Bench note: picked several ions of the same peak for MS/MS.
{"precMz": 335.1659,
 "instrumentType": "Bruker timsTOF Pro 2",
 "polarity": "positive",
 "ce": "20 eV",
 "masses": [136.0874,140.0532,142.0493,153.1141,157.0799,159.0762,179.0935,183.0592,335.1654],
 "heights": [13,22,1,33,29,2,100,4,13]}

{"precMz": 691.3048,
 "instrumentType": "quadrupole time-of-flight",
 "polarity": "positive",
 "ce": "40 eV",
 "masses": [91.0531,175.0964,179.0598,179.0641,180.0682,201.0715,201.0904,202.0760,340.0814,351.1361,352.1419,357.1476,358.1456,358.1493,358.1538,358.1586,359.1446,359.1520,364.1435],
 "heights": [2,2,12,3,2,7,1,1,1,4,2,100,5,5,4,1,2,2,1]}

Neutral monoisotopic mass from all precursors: 334.1586 from 335.1659 as [M+H]+; 334.1578 from 691.3048 as [2M+Na]+.
1. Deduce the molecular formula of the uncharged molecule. C15H22N6OS
2. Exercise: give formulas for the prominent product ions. from the [M+H]+ precursor, 179.0935 C8H11N4O+, 157.0799 C7H13N2S+, 153.1141 C7H13N4+, 140.0532 C7H10NS+, 136.0874 C7H10N3+
3. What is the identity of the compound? 1-[1-(4-methyl-1,3-thiazol-2-yl)propyl]-3-{2-methyl-5H,6H,7H,8H-[1,2,4]triazolo[1,5-a]pyridin-8-yl}urea
4. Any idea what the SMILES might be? CCC(NC(=O)NC1CCCn2nc(C)nc21)c1nc(C)cs1
